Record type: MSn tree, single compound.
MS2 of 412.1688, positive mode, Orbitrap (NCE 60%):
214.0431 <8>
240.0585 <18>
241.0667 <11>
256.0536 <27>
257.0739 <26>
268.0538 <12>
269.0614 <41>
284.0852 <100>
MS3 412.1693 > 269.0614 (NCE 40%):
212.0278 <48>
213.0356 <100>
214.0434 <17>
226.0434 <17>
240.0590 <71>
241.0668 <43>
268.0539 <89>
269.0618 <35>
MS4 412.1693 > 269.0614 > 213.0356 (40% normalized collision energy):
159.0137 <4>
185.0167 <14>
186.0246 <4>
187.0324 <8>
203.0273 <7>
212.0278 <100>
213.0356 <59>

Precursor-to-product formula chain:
C22H26N3O3S+ -(C8H15O2)-> C14H11N3OS+ -(C3H4O)-> C11H7N3S+
{"adduct": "[M+H]+", "formula": "C22H25N3O3S", "smiles": "COc1ccc(-c2csc3ncnc(N4CCOCC5(CCOCC5)C4)c23)cc1"}
